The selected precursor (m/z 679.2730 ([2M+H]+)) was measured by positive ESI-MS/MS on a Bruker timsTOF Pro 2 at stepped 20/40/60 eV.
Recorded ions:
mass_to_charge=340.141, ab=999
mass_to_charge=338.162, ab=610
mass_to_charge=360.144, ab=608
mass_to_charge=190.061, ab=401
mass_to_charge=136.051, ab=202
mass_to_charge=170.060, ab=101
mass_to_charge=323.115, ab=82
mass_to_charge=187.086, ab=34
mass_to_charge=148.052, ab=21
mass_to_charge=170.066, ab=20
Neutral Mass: 339.1331
Formula: C17H17N5O3
Fragments: 340.141 C17H18N5O3+, 323.115 C17H15N4O3+, 190.061 C9H8N3O2+, 187.086 C11H11N2O+, 170.060 C11H8NO+, 136.051 C6H6N3O+
Smiles: C(CC(=O)Nc1ccc(C(N)=O)cc1C)n1nc2ccccn2c1=O
